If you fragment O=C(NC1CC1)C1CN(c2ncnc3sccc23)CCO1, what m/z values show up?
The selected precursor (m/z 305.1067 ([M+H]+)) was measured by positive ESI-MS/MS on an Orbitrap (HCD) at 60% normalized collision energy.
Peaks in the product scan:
# Intense, over 30%
151.032	164.027	178.043	192.059	220.054
# Moderate, 5 to 30%
44.049	68.049	110.006	135.001	137.017	152.028	176.028	177.012	190.043	192.022	202.043
